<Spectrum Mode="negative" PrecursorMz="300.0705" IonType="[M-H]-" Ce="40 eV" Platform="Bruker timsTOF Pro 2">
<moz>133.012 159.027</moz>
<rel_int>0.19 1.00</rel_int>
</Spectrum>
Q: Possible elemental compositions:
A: C11H18F3NOS2 (-1.4 ppm), C16H15NO3S (+1.7 ppm), C8H11F4N5O3 (-6.7 ppm), C13H17Cl2N3O (+9.7 ppm); 45 CHNOPSFCl formulas within 10 ppm
Q: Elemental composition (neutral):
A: C16H15NO3S
Q: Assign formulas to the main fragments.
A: 159.027 C10H7S-
Q: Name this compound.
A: 1-(3-phenylthiophene-2-carbonyl)pyrrolidine-3-carboxylic acid
Q: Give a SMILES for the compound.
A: O=C(O)C1CCN(C(=O)c2sccc2-c2ccccc2)C1
